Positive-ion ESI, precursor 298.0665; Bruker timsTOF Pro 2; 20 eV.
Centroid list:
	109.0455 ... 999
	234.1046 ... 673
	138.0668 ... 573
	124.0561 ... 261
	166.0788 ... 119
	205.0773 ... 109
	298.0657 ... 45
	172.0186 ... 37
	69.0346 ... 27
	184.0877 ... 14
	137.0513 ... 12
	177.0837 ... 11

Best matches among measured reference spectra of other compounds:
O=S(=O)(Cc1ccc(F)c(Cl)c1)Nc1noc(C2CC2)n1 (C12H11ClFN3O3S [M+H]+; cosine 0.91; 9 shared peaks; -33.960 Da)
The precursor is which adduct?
[M+H]+
Formula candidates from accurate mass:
C12H12FN3O3S (+3.0 ppm), C10H14F3N3S2 (+3.7 ppm), C10H9F2N7S (-5.4 ppm), C10H16ClNO7 (-7.8 ppm), C7H10F3N7OS (-9.2 ppm); 54 CHNOPSFCl formulas within 10 ppm
Provide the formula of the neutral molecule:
C12H12FN3O3S
Putative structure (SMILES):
O=S(=O)(Cc1ccccc1F)Nc1noc(C2CC2)n1
